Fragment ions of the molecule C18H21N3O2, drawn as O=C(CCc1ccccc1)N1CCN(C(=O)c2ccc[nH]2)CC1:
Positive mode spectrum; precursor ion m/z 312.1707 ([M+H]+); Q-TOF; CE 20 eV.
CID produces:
质荷比	相对强度
87.0918	14.7
94.0288	14.3
105.0700	4.4
113.0715	3.6
180.1138	23.5
219.1497	100.0
245.1286	11.1
312.1714	8.5
CCS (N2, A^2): 163.5
